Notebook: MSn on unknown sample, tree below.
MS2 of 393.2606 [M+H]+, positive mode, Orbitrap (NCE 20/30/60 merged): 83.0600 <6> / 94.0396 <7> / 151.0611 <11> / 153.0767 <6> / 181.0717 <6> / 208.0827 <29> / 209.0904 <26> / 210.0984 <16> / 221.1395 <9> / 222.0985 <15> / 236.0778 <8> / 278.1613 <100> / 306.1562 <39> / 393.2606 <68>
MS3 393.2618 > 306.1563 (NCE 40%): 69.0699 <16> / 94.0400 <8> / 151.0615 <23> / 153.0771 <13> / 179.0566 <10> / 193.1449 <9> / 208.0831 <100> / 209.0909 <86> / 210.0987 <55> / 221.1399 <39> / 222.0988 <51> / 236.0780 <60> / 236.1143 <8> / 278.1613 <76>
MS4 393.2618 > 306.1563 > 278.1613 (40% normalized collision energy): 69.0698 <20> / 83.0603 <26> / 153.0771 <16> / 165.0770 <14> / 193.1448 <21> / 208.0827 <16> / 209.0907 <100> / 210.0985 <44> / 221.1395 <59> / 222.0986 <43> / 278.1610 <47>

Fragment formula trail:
C19H33N6O3+ -(C5H13N)-> C14H20N5O3+ -(CO)-> C13H20N5O2+
Give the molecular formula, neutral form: C19H32N6O3. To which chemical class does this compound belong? Purines and purine derivatives. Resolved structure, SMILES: CC(C)CCNC(=O)Cn1c(NCCC(C)C)nc2c1c(=O)n(C)c(=O)n2C.
